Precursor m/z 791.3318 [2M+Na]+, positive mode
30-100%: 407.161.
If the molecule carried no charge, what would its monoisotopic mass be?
384.1710
Which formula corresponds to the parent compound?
C19H21FN6O2
Parent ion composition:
C38H42F2N12NaO4+
Q: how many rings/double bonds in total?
12
MS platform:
Bruker timsTOF Pro 2
Which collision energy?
20 eV
Collision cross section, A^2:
269.4
